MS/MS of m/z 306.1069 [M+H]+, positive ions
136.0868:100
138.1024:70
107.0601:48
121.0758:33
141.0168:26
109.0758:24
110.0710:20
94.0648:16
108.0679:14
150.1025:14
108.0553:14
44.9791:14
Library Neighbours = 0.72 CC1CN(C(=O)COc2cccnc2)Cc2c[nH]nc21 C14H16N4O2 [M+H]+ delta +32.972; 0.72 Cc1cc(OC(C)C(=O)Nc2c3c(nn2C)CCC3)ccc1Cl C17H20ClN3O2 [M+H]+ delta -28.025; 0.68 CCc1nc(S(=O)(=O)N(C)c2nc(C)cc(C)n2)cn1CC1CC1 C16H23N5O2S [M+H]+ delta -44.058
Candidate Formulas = C15H16FN3OS (-0.6 ppm), C9H19Cl2F2N5 (+3.5 ppm), C10H11N9O3 (+3.7 ppm), C12H17F2N3O2S (-4.4 ppm); 19 CHNOPSFCl formulas within 5 ppm
Formula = C15H16FN3OS
Groups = amide, thioether, benzene ring, pyrazole, aryl fluoride
Smiles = C(=O)(CSc1ccc(F)cc1)Nc1c2c(nn1C)CCC2
Instrument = Orbitrap ID-X
Collision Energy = NCE 60
